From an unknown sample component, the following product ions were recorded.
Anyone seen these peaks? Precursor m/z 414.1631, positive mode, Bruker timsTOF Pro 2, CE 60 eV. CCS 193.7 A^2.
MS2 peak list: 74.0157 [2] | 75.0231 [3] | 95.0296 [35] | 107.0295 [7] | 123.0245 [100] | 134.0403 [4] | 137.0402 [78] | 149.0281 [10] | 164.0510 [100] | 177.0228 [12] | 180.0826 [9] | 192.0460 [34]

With [M+H]+ as the ion type, we get M = 414.1631 - 1.0073 = 413.1558.
Of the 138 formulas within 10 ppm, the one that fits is C22H21F2N3O3 (+1.8 ppm, RDBE 13).
Diagnostic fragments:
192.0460 C10H7FNO2+, loss of C12H15FN2O
164.0510 C9H7FNO+, loss of C13H15FN2O2
137.0402 C8H6FO+, loss of C14H16FN3O2
123.0245 C7H4FO+, loss of C15H18FN3O2
95.0296 C6H4F+, loss of C16H18FN3O3
Structural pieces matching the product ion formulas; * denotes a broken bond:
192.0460 *C(=O)c1cc2c(OC)ccc(F)c2[nH]1
164.0510 *c1cc2c(OC)ccc(F)c2[nH]1
123.0245 *C(=O)c1cccc(F)c1
95.0296 *c1cccc(F)c1
These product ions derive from c1(F)cccc(C(=O)N2CCCN(C(=O)c3cc4c(OC)ccc(F)c4[nH]3)CC2)c1, molecular formula C22H21F2N3O3.
